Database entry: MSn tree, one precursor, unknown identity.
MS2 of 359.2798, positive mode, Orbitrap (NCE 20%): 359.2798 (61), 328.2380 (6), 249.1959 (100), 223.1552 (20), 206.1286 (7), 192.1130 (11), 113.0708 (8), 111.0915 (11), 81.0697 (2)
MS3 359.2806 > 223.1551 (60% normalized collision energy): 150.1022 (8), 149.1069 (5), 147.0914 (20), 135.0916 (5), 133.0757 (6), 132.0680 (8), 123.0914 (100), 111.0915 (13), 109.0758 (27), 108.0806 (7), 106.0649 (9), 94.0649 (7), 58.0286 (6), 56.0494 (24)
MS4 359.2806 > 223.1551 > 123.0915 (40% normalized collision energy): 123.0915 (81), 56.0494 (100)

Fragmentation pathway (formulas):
C21H35N4O+ -(C10H16)-> C11H19N4O+ -(C4H8N2O)-> C7H11N2+
1. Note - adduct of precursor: [M+H]+
2. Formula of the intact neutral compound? C21H34N4O
3. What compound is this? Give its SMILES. Cc1nn(C)c(C)c1C1C(NC2CCC3(CCCC3)CC2)CC(=O)N1C
